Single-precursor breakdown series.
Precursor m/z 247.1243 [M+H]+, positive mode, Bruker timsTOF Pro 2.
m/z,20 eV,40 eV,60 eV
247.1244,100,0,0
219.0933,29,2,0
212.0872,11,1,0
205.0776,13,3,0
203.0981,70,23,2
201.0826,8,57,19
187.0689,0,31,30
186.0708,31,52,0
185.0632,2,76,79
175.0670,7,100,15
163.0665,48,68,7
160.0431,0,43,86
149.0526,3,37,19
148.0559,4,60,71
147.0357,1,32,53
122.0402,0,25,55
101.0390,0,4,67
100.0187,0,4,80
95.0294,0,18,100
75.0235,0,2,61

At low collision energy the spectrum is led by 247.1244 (C14H16FN2O+); at high energy, 95.0294 (C6H4F+) takes over.
fragments	219.0933 C12H12FN2O+; 212.0872 C14H11FN+; 205.0776 C11H10FN2O+; 203.0981 C12H12FN2+; 201.0826 C12H10FN2+; 186.0708 C12H9FN+; 185.0632 C12H8FN+; 175.0670 C10H8FN2+
formula	C14H15FN2O
smiles	N#Cc1c(F)cccc1N1CCOC2(CCC2)C1
